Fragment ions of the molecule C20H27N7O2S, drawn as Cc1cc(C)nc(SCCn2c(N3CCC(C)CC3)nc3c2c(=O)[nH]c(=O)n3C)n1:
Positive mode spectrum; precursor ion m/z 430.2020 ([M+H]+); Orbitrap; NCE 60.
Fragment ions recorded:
108.0806=17
125.0708=3
141.0479=2 "C6H9N2S+"
167.0636=100 "C8H11N2S+"
220.0829=7 "C9H10N5O2+"
234.0985=5 "C10H12N5O2+"
262.1297=15 "C12H16N5O2+"
290.1612=8 "C14H20N5O2+"
